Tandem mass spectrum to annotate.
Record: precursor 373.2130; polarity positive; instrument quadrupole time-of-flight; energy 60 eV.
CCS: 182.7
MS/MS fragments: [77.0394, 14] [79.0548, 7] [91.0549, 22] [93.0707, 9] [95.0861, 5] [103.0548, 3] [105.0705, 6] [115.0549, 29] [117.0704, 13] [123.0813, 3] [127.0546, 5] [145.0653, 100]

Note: [M+H]+ assumed; M = 373.2130 - 1.0073 = 372.2057 Da.
57 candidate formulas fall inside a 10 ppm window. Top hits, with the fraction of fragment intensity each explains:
C21H28N2O4 +2.2 ppm, 100%
C19H25FN6O -4.5 ppm, 100%
C21H28F4O -5.1 ppm, 98%
Parsimony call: C21H28N2O4 (+2.2 ppm, RDBE 9) beats C19H25FN6O, which covers the fragments equally but needs more heteroatom kinds.
Interpreting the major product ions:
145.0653 C10H9O+, loss of C11H20N2O3
117.0704 C9H9+, loss of C12H20N2O4
115.0549 C9H7+, loss of C12H22N2O4
93.0707 C7H9+, loss of C14H20N2O4
91.0549 C7H7+, loss of C14H22N2O4
79.0548 C6H7+, loss of C15H22N2O4
77.0394 C6H5+, loss of C15H24N2O4; phenyl
Hence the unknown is CCOC1CC(NC(=O)NCc2c(C)oc3ccccc23)C12CCOCC2, corresponding to C21H28N2O4.
